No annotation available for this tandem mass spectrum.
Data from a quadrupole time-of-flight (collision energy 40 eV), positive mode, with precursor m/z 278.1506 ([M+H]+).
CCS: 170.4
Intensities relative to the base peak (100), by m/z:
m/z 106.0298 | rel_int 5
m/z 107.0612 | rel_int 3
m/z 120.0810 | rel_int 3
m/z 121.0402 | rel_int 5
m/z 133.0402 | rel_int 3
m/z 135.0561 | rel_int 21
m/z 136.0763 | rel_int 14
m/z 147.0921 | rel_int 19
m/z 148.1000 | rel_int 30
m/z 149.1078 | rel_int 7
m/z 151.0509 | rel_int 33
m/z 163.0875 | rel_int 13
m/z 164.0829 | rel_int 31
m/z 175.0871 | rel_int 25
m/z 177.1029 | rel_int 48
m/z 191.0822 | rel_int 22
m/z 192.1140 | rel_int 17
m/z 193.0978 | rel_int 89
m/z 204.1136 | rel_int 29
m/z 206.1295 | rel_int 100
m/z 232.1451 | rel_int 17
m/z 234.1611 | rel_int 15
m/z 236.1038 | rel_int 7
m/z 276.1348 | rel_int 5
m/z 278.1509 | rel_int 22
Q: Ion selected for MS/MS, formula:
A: C14H20N3O3+
Q: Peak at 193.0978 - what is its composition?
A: C10H13N2O2+
Q: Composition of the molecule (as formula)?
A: C14H19N3O3
Q: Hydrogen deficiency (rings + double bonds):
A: 7
Q: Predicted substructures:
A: carboxylic acid; amide; aniline nitrogen; pyridine; pyrrolidine
Q: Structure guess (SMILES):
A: CC(C(=O)O)N(C)C(=O)c1ccc(N2CCCC2)nc1
